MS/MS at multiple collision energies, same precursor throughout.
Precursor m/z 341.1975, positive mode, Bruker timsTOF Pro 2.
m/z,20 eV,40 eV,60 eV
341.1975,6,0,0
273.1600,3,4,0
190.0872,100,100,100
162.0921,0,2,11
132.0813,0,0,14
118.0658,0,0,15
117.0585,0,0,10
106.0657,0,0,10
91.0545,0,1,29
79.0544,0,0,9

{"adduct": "[M+H]+", "fragments": "190.0872 C11H12NO2+; 162.0921 C10H12NO+; 132.0813 C9H10N+; 118.0658 C8H8N+; 117.0585 C8H7N+; 106.0657 C7H8N+", "formula": "C19H24N4O2", "smiles": "O=C(c1ccc(N2CCOCC2)cc1)N1CCCC1Cn1cccn1"}
